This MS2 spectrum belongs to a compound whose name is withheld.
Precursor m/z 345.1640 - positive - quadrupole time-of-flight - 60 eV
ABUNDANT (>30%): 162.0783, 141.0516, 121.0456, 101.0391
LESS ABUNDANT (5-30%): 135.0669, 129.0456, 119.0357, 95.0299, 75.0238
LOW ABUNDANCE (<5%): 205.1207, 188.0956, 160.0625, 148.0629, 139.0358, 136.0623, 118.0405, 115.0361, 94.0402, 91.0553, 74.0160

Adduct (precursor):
[M+H]+
Give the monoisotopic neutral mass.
344.1561
Key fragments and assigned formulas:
162.0783 C7H8N5+, 141.0516 C8H7F2+, 121.0456 C8H6F+, 101.0391 C8H5+, 75.0238 C6H3+
Formula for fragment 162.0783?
C7H8N5+
Candidate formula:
C17H18F2N6
Count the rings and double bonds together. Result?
11
Detected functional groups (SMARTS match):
tertiary amine, aniline nitrogen, benzene ring, piperazine, imidazole, pyrimidine, aryl fluoride
What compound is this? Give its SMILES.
CC(c1ccc(F)cc1F)N1CCN(c2ncnc3nc[nH]c23)CC1
